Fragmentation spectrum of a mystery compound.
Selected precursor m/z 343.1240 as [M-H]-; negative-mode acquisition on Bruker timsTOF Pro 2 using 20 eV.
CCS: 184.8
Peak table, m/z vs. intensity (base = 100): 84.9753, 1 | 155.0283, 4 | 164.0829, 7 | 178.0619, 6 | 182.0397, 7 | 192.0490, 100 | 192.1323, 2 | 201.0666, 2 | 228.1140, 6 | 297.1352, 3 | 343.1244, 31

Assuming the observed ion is [M-H]-, M is 343.1240 + 1.0073 = 344.1313 Da.
formula_candidates=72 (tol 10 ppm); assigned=C17H20N4O2S; error=+1.7 ppm; rdbe=10
My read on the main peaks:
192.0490 C10H10NOS-, loss of C7H9N3O
182.0397 C7H8N3OS-, loss of C10H11NO
178.0619 C8H8N3O2-, loss of C9H11NS
164.0829 C8H10N3O-, loss of C9H9NOS
Identified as Cc1ccc(NC(=O)C2CSCN2C(=O)c2cc(C)nn2C)cc1 (molecular formula C17H20N4O2S).
